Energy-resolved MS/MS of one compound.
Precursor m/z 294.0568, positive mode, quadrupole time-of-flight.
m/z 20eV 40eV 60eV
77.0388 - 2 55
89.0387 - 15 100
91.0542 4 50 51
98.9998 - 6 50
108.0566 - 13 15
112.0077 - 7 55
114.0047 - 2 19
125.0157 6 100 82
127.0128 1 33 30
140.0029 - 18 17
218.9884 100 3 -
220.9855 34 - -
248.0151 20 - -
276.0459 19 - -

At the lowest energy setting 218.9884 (C8H8ClO3S+) is the base peak; at the highest, 89.0387 (C7H5+) is.
Adduct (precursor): [M+H]+. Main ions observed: 276.0459 C11H15ClNO3S+, 248.0151 C9H11ClNO3S+, 218.9884 C8H8ClO3S+, 125.0157 C7H6Cl+, 91.0542 C7H7+, 89.0387 C7H5+, 77.0388 C6H5+. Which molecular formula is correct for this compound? C11H16ClNO4S. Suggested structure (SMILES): COc1cc(C)c(Cl)cc1S(=O)(=O)NCCCO.
